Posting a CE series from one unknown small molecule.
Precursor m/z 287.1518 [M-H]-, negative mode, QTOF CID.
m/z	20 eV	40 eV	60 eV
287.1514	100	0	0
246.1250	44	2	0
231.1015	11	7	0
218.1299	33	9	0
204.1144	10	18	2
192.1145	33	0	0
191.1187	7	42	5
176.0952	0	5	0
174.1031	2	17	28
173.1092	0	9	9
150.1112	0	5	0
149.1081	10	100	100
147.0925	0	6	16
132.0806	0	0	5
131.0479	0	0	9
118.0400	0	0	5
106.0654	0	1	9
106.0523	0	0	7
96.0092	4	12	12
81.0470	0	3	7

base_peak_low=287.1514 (C15H19N4O2-); base_peak_high=149.1081 (C9H13N2-)
{"fragments": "246.1250 C13H16N3O2-; 231.1015 C12H13N3O2-; 204.1144 C11H14N3O-; 192.1145 C10H14N3O-; 191.1187 C11H15N2O-; 174.1031 C10H12N3-; 149.1081 C9H13N2-; 147.0925 C9H11N2-", "formula": "C15H20N4O2", "name": "3-cyclohexyl-N-[(3-methyl-1,2-oxazol-5-yl)methyl]-1H-pyrazole-5-carboxamide", "smiles": "Cc1cc(CNC(=O)c2cc(C3CCCCC3)n[nH]2)on1"}
